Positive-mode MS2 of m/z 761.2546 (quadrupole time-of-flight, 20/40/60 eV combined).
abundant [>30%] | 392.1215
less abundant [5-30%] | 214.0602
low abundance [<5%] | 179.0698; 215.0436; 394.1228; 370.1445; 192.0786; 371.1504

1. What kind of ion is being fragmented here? [2M+Na]+
2. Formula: C19H19N3O5
3. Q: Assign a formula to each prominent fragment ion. 392.1215 C19H19N3NaO5+, 214.0602 C11H8N3O2+, 179.0698 C10H11O3+
4. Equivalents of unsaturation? 12
5. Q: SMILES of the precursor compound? COc1ccc(C(CC(=O)O)NC(=O)Cn2c(=O)[nH]c3ccccc32)cc1
